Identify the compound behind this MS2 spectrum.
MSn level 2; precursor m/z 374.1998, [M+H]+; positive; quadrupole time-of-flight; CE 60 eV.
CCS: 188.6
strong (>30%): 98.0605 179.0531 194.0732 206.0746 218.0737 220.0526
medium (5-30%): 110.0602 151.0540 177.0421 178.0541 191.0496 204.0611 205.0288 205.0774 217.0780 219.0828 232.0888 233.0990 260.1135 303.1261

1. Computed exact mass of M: 373.1914
2. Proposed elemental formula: C19H24FN5O2
3. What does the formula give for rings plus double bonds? 10
4. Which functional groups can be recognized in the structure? methoxy, aniline nitrogen, urea, benzene ring, piperidine, pyrrolidine, pyrimidine
5. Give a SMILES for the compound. COc1ccc2c(NC3CCCN(C(=O)N4CCCC4)C3)ncnc2c1F
